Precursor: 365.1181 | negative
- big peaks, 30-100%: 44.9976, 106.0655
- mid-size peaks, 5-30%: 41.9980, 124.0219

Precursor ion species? [M+HCOO]-. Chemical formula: C16H20N2O3S. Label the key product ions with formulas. 106.0655 C7H8N-; 41.9980 CNO-. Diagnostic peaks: 41.9980 = cyanate. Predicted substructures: alcohol, urea, benzene ring, thiophene. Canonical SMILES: Cc1ccccc1NC(=O)NCC(OCCO)c1cccs1. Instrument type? Orbitrap ID-X. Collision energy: NCE 60.
